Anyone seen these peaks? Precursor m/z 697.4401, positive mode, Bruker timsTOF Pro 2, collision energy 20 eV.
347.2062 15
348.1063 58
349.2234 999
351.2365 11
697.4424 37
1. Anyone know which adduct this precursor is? [2M+H]+
2. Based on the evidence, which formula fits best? C18H28N4O3
